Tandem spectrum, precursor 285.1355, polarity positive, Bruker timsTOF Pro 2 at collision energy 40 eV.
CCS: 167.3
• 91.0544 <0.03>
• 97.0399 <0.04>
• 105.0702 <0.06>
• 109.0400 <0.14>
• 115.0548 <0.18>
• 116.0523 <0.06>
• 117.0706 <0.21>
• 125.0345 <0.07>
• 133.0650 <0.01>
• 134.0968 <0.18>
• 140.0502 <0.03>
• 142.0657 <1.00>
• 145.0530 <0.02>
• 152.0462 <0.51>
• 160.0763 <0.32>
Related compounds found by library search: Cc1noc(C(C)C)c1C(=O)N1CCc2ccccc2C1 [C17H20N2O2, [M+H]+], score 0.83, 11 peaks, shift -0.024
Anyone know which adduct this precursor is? [M+H]+
Neutral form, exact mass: 284.1273
Which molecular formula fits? C15H16N4O2
Q: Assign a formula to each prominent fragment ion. 160.0763 C10H10NO+, 152.0462 C6H6N3O2+, 142.0657 C10H8N+, 134.0968 C9H12N+, 117.0706 C9H9+, 115.0548 C9H7+, 109.0400 C5H5N2O+, 105.0702 C8H9+
Hydrogen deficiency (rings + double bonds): 10
Functional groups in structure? urea, benzene ring
Predicted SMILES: Cn1ccnc(NC(=O)N2CCc3ccccc3C2)c1=O
What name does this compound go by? N-(4-methyl-3-oxo-3,4-dihydropyrazin-2-yl)-1,2,3,4-tetrahydroisoquinoline-2-carboxamide
